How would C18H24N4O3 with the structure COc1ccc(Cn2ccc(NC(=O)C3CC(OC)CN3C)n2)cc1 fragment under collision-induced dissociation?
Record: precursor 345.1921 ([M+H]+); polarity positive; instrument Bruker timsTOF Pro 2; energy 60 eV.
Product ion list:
77.0390 / 120; 78.0461 / 92; 82.0655 / 123; 91.0546 / 115; 106.0415 / 32; 114.0920 / 20; 121.0656 / 999
CCS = 176.5
